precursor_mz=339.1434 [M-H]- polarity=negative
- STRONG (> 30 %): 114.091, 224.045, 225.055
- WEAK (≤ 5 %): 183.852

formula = C16H19F3N4O
smiles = CC(C)C(C)C(=O)NC(c1cccc(C(F)(F)F)c1)c1nnc[nH]1
instrument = Bruker timsTOF Pro 2
collision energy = 40 eV
ccs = 199.3
